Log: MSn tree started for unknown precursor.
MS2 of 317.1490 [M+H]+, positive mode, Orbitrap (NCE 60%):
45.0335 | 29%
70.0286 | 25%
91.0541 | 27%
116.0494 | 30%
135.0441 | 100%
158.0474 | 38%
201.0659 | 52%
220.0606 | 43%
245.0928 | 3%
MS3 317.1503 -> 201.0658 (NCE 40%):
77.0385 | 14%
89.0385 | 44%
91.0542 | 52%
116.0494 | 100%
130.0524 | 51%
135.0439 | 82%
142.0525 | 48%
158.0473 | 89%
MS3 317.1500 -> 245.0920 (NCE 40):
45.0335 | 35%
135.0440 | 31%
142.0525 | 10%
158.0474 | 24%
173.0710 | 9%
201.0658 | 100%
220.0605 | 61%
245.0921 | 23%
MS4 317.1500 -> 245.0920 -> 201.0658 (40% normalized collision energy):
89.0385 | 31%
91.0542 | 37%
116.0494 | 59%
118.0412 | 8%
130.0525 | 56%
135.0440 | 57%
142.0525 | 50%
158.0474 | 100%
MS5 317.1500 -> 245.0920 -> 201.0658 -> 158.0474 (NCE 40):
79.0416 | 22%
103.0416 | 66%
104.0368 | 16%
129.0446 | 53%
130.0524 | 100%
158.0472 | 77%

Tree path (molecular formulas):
C17H21N2O4+ -(C6H12O2)-> C11H9N2O2+
C17H21N2O4+ -(C4H8O)-> C13H13N2O3+ -(C2H4O)-> C11H9N2O2+ -(C2H3O)-> C9H6N2O+
Question: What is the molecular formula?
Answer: C17H20N2O4
Question: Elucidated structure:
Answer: COc1ccccc1-c1cc(C(=O)N2CCOCCC2C)no1
